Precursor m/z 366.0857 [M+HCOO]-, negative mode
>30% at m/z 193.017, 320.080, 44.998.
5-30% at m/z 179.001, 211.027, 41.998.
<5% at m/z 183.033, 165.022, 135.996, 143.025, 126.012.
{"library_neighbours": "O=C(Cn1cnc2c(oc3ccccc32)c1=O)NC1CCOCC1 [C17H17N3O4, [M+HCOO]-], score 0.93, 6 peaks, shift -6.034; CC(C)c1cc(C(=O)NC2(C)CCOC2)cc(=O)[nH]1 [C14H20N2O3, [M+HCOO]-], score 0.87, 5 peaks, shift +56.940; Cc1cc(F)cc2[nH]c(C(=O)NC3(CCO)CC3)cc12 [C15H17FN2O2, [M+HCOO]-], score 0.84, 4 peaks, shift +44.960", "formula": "C15H16ClN3O3", "precursor_ion": "C16H17ClN3O5-", "fragments": "320.080 C15H15ClN3O3-; 193.017 C9H6ClN2O-; 179.001 C8H4ClN2O-; 165.022 C8H6ClN2-; 41.998 CNO-", "diagnostic_ions": "41.998 = cyanate", "rdbe": "9", "smiles": "O=C(Cn1cnc2cc(Cl)ccc2c1=O)NCC1CCCO1", "instrument": "Orbitrap ID-X, MSn scans merged into one pseudo-MS2", "collision_energy": "stepped or merged NCE 15/20/40/60"}
